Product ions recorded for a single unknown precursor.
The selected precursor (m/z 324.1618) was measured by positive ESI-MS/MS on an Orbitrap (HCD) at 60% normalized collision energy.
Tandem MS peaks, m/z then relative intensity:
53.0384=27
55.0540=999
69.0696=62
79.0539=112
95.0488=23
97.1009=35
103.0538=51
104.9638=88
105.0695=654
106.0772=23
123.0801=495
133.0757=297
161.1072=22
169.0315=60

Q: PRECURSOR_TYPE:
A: [M+H]+
Q: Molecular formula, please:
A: C17H25NO3S
Q: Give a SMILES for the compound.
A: Cc1ccc(S(=O)(=O)CC(=O)NC2CCCCCC2)cc1C
